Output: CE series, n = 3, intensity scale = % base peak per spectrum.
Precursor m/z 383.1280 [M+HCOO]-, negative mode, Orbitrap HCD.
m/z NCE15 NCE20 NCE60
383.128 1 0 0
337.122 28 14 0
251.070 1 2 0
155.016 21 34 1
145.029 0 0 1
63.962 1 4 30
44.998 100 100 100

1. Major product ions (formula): 337.122 C16H21N2O4S-, 63.962 O2S-
2. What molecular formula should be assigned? C16H22N2O4S
3. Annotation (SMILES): CC(=O)NCC(=O)N1CCC(S(=O)(=O)Cc2ccccc2)CC1
